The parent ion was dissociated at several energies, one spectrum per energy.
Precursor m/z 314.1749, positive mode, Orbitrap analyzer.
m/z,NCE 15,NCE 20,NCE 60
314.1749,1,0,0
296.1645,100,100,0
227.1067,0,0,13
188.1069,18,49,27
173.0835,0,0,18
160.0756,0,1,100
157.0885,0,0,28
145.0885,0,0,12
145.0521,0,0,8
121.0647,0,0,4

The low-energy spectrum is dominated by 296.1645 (C19H22NO2+), the high-energy spectrum by 160.0756 (C10H10NO+).
Adduct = [M+H]+
Formula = C19H23NO3
Smiles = COc1ccc(C(O)(c2ccc(OC)cc2)C2CCCN2)cc1
